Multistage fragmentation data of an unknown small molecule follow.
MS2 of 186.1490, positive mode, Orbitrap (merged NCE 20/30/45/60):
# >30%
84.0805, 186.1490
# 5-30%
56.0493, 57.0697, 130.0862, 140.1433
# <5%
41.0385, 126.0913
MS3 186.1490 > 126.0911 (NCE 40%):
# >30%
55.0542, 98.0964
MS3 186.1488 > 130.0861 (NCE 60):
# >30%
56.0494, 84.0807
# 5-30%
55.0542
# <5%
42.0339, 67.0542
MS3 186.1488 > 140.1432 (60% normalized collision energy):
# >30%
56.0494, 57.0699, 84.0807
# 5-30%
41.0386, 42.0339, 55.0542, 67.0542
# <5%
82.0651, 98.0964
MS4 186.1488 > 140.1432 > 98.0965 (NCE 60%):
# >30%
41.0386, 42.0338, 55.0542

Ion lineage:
C10H20NO2+ -(C3H8O)-> C7H12NO+
C10H20NO2+ -(C4H8)-> C6H12NO2+
C10H20NO2+ -(CH2O2)-> C9H18N+ -(C3H6)-> C6H12N+
Give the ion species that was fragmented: [M+H]+
Predicted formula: C10H19NO2
Translate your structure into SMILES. CC(C)CN1CCCCC1C(=O)O
Title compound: 1-isobutylpiperidine-2-carboxylic acid
